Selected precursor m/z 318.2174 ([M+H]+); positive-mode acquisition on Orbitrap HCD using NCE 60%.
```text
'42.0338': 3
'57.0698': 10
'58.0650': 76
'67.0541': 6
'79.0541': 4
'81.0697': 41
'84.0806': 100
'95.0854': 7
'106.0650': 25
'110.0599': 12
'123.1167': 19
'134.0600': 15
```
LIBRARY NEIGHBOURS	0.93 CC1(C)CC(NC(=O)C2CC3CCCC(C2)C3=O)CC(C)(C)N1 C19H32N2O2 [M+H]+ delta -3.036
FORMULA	C18H27N3O2
CLASS	Carboxylic acids and derivatives / Amino acids, peptides, and analogues
SMILES	Cc1ccc(NC(=O)C(=O)NC2CC(C)(C)NC(C)(C)C2)cc1
